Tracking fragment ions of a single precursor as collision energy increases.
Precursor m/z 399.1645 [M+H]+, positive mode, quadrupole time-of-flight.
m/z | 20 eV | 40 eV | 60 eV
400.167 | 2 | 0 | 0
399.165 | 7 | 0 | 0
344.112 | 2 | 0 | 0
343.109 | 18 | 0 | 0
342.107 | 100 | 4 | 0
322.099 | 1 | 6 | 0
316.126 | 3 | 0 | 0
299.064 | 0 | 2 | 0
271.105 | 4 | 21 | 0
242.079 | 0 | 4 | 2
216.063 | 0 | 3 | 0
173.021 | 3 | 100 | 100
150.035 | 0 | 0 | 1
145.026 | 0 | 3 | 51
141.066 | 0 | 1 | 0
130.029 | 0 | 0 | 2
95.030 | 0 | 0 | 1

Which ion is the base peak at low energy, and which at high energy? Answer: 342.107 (C15H15F3N3O3+) and 173.021 (C8H4F3O+), respectively.
1. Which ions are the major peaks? 342.107 C15H15F3N3O3+; 271.105 C13H14F3N2O+; 173.021 C8H4F3O+; 145.026 C7H4F3+
2. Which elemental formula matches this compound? C18H21F3N4O3
3. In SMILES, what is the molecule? O=C(CN1CCN(C(=O)c2ccccc2C(F)(F)F)CC1)NC(=O)NC1CC1
